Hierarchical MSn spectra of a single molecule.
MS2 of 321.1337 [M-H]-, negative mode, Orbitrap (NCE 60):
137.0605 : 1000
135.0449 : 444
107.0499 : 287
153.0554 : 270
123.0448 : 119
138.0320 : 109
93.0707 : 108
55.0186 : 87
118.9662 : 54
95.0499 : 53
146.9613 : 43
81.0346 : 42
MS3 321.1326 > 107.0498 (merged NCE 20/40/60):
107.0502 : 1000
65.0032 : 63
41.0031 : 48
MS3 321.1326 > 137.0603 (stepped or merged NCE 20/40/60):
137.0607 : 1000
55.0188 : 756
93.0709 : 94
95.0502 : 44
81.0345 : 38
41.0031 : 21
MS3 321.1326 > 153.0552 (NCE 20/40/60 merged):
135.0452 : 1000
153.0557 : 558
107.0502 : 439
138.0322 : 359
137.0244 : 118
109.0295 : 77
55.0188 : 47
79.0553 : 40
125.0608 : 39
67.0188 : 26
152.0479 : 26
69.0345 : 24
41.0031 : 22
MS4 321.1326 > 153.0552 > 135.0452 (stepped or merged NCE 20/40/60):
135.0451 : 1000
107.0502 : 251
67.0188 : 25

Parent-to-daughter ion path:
C17H21O6- -(C10H14O5)-> C7H7O-
C17H21O6- -(C9H12O4)-> C8H9O2-
C17H21O6- -(C9H12O3)-> C8H9O3- -(H2O)-> C8H7O2-
formula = C17H22O6
smiles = COC1(C)C(O)C(=O)C(C)=C(Oc2cc(C)cc(O)c2C)C1O
